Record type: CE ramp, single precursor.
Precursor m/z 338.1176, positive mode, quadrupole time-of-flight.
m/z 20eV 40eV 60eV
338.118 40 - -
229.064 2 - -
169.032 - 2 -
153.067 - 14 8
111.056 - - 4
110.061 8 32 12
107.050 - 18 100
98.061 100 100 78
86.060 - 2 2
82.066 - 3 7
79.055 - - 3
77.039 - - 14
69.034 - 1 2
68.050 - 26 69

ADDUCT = [M+H]+
FRAGMENTS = 153.067 C7H9N2O2+, 110.061 C6H8NO+, 98.061 C5H8NO+, 77.039 C6H5+, 68.050 C4H6N+
FORMULA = C15H19N3O4S
NAME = 3-[(3,5-dimethyl-1,2-oxazol-4-yl)methyl]-1-[(4-methanesulfonylphenyl)methyl]urea
SMILES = Cc1noc(C)c1CNC(=O)NCc1ccc(S(C)(=O)=O)cc1
